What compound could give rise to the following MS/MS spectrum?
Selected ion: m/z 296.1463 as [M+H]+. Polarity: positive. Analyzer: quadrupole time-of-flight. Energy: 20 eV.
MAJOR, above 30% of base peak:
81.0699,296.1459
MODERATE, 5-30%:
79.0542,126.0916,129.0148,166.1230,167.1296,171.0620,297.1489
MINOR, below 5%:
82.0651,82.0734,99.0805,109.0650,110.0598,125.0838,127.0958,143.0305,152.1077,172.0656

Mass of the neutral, [M+H]+ basis: 296.1463 - 1.0073 = 295.1390 Da
For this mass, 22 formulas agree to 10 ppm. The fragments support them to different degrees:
C11H17N7O3 -0.9 ppm, 82%
C16H19F2NO2 +2.2 ppm, 82%
C12H26NO3PS +6.5 ppm, 84%
Equally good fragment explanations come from C16H19F2NO2 and C12H26NO3PS. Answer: C16H19F2NO2, with +2.2 ppm error and RDBE 7.
Main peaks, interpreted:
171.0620 C9H9F2O+, loss of C7H11NO
166.1230 C10H16NO+, loss of C6H4F2O
126.0916 C7H12NO+, loss of C9H8F2O
81.0699 C6H9+, loss of C10H11F2NO2
79.0542 C6H7+, loss of C10H13F2NO2
Which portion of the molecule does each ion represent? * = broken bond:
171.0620 *C(C)COc1ccc(F)cc1F
166.1230 *CC(C)NC(=O)C(C)(C)CC#C
126.0916 *NC(=O)C(C)(C)CC#C
81.0699 *C(C)(C)CC#C
Final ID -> C#CCC(C)(C)C(=O)NC(C)COc1ccc(F)cc1F | C16H19F2NO2
